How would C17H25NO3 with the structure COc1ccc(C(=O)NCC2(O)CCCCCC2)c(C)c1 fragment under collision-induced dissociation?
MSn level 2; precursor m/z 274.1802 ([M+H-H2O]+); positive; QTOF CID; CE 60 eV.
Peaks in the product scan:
strong (>30%): 77.0386 [C6H5+] 78.0462 [C6H6+] 91.0546 [C7H7+] 121.0653 [C8H9O+] 149.0602 [C9H9O2+]
medium (5-30%): 65.0387 [C5H5+] 67.0544 [C5H7+] 81.0701 [C6H9+] 106.0414 [C7H6O+] 108.0573 [C7H8O+]
weak (<5%): 105.0338 [C7H5O+] 123.0809 [C8H11O+]
